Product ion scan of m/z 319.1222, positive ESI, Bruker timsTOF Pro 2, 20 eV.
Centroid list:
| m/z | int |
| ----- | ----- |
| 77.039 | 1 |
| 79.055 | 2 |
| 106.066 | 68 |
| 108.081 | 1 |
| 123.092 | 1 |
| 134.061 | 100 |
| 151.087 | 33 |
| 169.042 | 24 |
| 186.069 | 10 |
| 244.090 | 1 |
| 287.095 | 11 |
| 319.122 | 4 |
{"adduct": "[M+H]+", "neutral_mass": "318.1135", "neutral_losses": "CH4O (methanol) to 287.095", "formula": "C17H19ClN2O2", "rdbe": "9", "groups": "amide; methoxy; benzene ring; aryl chloride", "smiles": "c1ccc(Cl)cc1C(COC)NC(=O)c1[nH]ccc1C1CC1", "name": "N-[1-(3-chlorophenyl)-2-methoxyethyl]-3-cyclopropyl-1H-pyrrole-2-carboxamide"}
